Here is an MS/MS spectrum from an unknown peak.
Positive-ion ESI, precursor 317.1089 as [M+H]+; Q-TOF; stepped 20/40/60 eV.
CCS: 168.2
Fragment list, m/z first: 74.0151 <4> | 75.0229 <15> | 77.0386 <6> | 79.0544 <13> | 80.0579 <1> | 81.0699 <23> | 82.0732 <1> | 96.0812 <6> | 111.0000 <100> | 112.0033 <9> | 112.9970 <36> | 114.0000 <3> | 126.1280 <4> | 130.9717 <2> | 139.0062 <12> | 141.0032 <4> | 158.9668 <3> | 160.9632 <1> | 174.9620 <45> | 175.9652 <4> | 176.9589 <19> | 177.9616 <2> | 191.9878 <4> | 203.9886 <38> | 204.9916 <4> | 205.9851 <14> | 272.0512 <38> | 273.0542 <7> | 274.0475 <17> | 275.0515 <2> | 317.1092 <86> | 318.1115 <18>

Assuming [M+H]+, subtracting the adduct gives 317.1089 - 1.0073 = 316.1016 Da for the neutral.
61 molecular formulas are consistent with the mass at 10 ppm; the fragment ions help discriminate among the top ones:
C12H15ClF2N6 +0.5 ppm, 66%
C14H21ClN2O2S +1.3 ppm, 70%
C13H21N2O3PS +1.8 ppm, 71%
Fragments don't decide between C14H21ClN2O2S and C13H21N2O3PS here. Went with C14H21ClN2O2S (+1.3 ppm, RDBE 5).
Diagnostic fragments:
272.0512 C12H15ClNO2S+, loss of dimethylamine or ethylamine (C2H7N)
203.9886 C7H7ClNO2S+, loss of C7H15N
174.9620 C6H4ClO2S+, loss of C8H18N2
111.0000 C6H4Cl+, loss of C8H18N2O2S
81.0699 C6H9+, loss of C8H13ClN2O2S
79.0544 C6H7+, loss of C8H15ClN2O2S
75.0229 C6H3+, loss of C8H19ClN2O2S
Observed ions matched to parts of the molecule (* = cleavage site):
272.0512 *C1(CNS(=O)(=O)c2ccccc2Cl)CCCC1
203.9886 *CNS(=O)(=O)c1ccccc1Cl
174.9620 *S(=O)(=O)c1ccccc1Cl
111.0000 *c1ccccc1Cl
Formula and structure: C14H21ClN2O2S; CN(C)C1(CNS(=O)(=O)c2ccccc2Cl)CCCC1
